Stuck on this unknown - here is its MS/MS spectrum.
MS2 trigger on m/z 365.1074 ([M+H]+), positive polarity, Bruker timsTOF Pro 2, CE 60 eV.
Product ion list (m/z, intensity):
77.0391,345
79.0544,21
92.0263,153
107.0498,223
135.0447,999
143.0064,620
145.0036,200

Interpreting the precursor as [M+H]+ gives M = 365.1074 - 1.0073, i.e. 364.1001 Da.
Mass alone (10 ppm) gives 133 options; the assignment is C18H18ClFN2O3, error +3.1 ppm, RDBE 10.
Identify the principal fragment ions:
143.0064 C7H5ClF+, loss of C11H14N2O3
77.0391 C6H5+, loss of C12H14ClFN2O3; phenyl
Give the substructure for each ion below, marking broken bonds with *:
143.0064 *Cc1c(F)cccc1Cl
77.0391 *c1ccc(*)cc1
Identified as COc1ccc(C(=O)NCC(=O)N(C)Cc2c(F)cccc2Cl)cc1 (molecular formula C18H18ClFN2O3).
